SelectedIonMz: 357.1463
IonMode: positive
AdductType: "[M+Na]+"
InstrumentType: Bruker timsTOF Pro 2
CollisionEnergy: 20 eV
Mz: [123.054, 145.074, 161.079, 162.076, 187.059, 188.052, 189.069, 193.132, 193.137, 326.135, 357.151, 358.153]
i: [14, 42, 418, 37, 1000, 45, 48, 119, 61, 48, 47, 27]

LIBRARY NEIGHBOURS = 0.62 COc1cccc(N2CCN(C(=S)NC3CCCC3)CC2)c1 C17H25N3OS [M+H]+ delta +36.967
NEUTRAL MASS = 334.1576
CANDIDATE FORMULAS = C13H24FN4O3P (+0.2 ppm), C15H22N6OS (-1.5 ppm), C14H26N2O5S (+2.5 ppm), C16H27ClO5 (+7.1 ppm); 47 CHNOPSFCl formulas within 10 ppm
FORMULA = C15H22N6OS
PRECURSOR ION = C15H22N6NaOS+
FRAGMENTS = 187.059 C7H8N4NaO+, 162.076 C7H8N5+, 161.079 C6H10N4Na+
SMILES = CCCc1nc(NC(=O)NCc2nnc3n2CCC3)sc1CC
